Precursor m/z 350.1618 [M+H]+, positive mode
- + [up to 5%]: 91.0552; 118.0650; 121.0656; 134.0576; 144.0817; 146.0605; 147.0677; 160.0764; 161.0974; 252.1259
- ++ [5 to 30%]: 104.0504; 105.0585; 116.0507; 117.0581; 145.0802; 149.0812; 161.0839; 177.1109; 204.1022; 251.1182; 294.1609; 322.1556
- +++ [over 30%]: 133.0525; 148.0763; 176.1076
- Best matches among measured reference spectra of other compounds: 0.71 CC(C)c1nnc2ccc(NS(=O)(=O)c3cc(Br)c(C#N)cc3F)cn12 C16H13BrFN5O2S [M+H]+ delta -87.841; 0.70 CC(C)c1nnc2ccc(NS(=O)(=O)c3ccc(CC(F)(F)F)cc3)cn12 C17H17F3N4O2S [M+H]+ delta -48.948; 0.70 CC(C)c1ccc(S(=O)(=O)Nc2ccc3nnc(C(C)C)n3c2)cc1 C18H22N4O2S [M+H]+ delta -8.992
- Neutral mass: 349.1539
- Formulas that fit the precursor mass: C19H19N5O2 (+1.9 ppm), C8H22ClF2N9O2 (-2.2 ppm), C9H26ClFN7O2P (-3.7 ppm), C24H19N3 (-9.7 ppm); 55 CHNOPSFCl formulas within 10 ppm
- What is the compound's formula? C19H19N5O2
- Product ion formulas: 204.1022 C12H14NO2+; 176.1076 C11H14NO+; 161.0839 C8H9N4+; 148.0763 C9H10NO+; 117.0581 C8H7N+
- Can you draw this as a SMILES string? COc1ccc2c(c1)CCN2C(=O)C(C)n1nnc(-c2ccccc2)n1
- What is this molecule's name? 1-(5-methoxy-2,3-dihydro-1H-indol-1-yl)-2-(5-phenyl-2H-1,2,3,4-tetrazol-2-yl)propan-1-one
- Instrument: Bruker timsTOF Pro 2
- Which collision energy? 20/40/60 eV combined
- CCS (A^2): 272.4
